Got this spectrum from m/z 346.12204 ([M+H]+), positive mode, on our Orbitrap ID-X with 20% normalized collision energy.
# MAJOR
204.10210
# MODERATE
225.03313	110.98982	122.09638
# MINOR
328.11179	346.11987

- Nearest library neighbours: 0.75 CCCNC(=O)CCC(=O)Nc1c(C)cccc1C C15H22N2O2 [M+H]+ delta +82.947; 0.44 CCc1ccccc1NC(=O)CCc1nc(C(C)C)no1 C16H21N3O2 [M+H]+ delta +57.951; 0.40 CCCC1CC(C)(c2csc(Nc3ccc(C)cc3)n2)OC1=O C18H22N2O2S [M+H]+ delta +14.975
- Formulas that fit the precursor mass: C17H19N3O3S (+0.1 ppm), C12H14F3N7O2 (-3.9 ppm), C14H17F6NO2 (-4.6 ppm); 36 CHNOPSFCl formulas within 5 ppm
- Which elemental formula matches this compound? C17H19N3O3S
- Predicted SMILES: Cc1ccc(NC(=O)CCC(=O)NNC(=O)c2cccs2)cc1C
- Compound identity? N-(3,4-dimethylphenyl)-4-oxo-4-[2-(thien-2-ylcarbonyl)hydrazino]butanamide
